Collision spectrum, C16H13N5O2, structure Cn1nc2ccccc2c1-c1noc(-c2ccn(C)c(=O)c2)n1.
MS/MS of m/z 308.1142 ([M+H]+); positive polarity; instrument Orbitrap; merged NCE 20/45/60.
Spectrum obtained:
42.0337 0.13
67.0175 0.12
80.0492 0.61
109.0519 0.15
126.0546 0.17
136.0390 0.64
174.0663 0.48
308.1145 1.00
